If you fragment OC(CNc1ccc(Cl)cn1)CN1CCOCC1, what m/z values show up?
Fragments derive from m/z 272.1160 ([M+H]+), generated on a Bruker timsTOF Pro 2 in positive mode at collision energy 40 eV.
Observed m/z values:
+++ (> 30 %): 100.076 [C5H10NO+], 141.022 [C6H6ClN2+], 185.048 [C8H10ClN2O+]. ++ (5–30 %): 111.995 [C5H3ClN+], 126.092 [C7H12NO+], 131.061 [C8H7N2+], 132.068 [C8H8N2+], 144.103 [C7H14NO2+], 167.038 [C8H8ClN2+]. + (≤ 5 %): 70.065 [C4H8N+], 114.092 [C6H12NO+], 155.037 [C7H8ClN2+].
